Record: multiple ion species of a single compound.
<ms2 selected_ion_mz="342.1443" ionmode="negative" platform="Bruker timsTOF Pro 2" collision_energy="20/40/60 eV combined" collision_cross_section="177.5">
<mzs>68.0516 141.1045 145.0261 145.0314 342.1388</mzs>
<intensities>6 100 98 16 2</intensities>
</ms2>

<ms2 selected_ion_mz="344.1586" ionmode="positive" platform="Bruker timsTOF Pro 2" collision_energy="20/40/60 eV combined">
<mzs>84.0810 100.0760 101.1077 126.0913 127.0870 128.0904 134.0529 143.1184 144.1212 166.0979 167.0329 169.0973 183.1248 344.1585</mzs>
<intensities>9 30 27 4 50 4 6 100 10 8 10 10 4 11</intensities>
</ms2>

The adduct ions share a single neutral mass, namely 343.1516 from 342.1443 as [M-H]-; 343.1513 from 344.1586 as [M+H]+.
1. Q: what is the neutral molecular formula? C16H20F3N3O2
2. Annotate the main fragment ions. from the [M-H]- precursor, 145.0261 C7H4F3-, 141.1045 C7H13N2O-, 68.0516 C4H6N-
3. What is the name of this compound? 4-acetyl-N-[2-(3,4,5-trifluorophenyl)ethyl]-1,4-diazepane-1-carboxamide
4. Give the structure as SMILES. C1CCN(C(C)=O)CCN1C(=O)NCCc1cc(F)c(F)c(F)c1
